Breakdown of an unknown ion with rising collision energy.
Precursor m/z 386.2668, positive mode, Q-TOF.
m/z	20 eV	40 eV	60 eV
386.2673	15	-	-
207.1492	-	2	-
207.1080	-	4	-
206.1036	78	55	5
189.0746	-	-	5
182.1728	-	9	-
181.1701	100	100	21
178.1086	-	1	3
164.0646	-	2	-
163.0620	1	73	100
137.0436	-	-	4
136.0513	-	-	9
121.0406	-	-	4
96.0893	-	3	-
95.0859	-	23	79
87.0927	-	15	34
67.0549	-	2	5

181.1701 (C11H21N2+) dominates at low energy and 163.0620 (C7H7N4O+) at high energy.
1. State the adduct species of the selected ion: [M+H]+
2. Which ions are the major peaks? 206.1036 C9H12N5O+; 181.1701 C11H21N2+; 163.0620 C7H7N4O+; 95.0859 C7H11+; 87.0927 C4H11N2+
3. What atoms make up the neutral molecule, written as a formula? C20H31N7O
4. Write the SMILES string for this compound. c1nc(N2CCNCC2)ncc1NC(=O)N1CCN(C2CC3CCC2C3)CC1
